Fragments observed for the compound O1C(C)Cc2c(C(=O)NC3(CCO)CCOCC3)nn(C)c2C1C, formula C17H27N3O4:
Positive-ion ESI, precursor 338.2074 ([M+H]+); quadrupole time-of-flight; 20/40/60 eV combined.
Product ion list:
193.0979: 100 <C10H13N2O2+>,
210.1246: 45 <C10H16N3O2+>,
149.0719: 42 <C8H9N2O+>,
338.2081: 4 <C17H28N3O4+>,
81.0704: 3 <C6H9+>
Collision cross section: 183.9
